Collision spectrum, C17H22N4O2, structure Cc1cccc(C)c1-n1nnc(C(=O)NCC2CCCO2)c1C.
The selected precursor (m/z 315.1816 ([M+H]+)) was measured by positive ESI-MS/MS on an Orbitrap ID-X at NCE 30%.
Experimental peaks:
m/e	abundance	Annotation
43.0179	14.8	C2H3O+
57.0698	9.8	C4H9+
67.0541	23.8	C5H7+
71.0491	7.7	C4H7O+
85.0647	69.1	C5H9O+
145.0887	8.0
146.0964	33.6
158.0964	82.5
160.1121	63.7
174.1151	10.7
175.1230	10.3
186.0914	100.0
203.1179	18.3
231.1241	21.4	C12H15N4O+
232.1082	43.2
244.1570	15.4
259.1806	28.5
287.1754	11.6
297.1713	10.9	C17H21N4O+
315.1815	52.2	C17H23N4O2+
